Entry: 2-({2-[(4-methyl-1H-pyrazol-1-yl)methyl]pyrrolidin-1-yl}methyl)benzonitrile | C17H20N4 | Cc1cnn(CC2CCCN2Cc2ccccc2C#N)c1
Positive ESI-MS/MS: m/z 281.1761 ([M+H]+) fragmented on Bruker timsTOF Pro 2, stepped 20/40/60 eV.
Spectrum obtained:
82.065 / 27
83.073 / 28
89.039 / 179
116.050 / 970
145.076 / 43
171.093 / 25
199.124 / 999
281.177 / 132
CCS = 163.7
